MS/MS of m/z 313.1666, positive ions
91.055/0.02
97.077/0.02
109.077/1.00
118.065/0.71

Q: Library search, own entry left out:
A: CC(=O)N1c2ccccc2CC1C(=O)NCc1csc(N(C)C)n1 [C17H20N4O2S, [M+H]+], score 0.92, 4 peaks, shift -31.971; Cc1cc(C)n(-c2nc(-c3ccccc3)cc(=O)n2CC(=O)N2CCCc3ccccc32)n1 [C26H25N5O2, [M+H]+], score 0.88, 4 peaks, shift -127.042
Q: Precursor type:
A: [M+H]+
Q: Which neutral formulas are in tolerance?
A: C10H20N10S (0.0 ppm), C17H20N4O2 (+2.2 ppm), C13H28O6S (-4.3 ppm), C11H22F2N4O4 (-5.1 ppm); 31 CHNOPSFCl formulas within 10 ppm
Q: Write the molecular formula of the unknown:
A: C17H20N4O2
Q: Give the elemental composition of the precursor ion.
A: C17H21N4O2+
Q: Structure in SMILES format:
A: CC(=O)N1c2ccccc2CC1C(=O)NCc1cc(C)nn1C
Q: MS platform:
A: Bruker timsTOF Pro 2
Q: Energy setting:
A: 40 eV
Q: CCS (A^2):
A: 177.5
